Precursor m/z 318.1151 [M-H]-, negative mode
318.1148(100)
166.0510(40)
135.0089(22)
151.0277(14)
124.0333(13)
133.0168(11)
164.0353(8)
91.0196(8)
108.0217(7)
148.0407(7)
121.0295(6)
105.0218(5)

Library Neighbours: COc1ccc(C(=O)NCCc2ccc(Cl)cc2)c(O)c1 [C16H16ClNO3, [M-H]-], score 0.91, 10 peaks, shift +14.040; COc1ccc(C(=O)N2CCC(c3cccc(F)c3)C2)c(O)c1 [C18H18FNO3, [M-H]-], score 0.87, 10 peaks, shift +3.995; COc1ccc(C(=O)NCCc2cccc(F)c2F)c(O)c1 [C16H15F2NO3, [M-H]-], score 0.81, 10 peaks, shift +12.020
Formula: C17H18FNO4
Name: N-[2-(3-fluoro-4-methoxyphenyl)ethyl]-2-hydroxy-4-methoxybenzamide
Smiles: COc1ccc(C(=O)NCCc2ccc(OC)c(F)c2)c(O)c1
Instrument: Bruker timsTOF Pro 2
Collision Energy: stepped 20/40/60 eV
Ccs: 178.8
